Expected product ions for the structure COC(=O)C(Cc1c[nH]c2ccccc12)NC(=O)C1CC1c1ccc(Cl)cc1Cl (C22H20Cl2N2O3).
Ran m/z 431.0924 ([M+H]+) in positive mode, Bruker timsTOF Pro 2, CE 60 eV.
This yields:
s (over 30%) | 178.019
m (5 to 30%) | 115.055	130.066	132.081	142.066	143.050	149.016	150.023	159.092	160.076	170.061
w (up to 5%) | 117.058	144.048	145.053	158.084	158.977	177.011
CCS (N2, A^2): 195.9
